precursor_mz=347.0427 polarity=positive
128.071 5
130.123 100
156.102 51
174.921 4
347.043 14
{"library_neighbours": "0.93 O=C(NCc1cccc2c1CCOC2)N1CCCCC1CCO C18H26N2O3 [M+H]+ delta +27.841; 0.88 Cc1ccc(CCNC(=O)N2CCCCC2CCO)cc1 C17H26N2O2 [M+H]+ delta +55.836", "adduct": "[M+H]+", "formula": "C13H19BrN2O2S", "smiles": "O=C(NCc1sccc1Br)N1CCCCC1CCO", "instrument": "Bruker timsTOF Pro 2", "collision_energy": "20 eV", "ccs": "242.7"}
